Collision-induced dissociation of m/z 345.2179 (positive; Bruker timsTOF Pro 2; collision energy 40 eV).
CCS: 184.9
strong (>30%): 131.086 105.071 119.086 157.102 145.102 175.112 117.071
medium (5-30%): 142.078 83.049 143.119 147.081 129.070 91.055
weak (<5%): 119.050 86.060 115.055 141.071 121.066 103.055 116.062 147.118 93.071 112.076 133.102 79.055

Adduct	[M+H]+
Fragments	157.102 C12H13+; 145.102 C11H13+; 131.086 C10H11+; 119.086 C9H11+; 105.071 C8H9+
Formula	C20H28N2O3
Rdbe	8
Smiles	Cc1ccccc1C1(C(=O)N2CC3OCCN(C)C3C2)CCOCC1
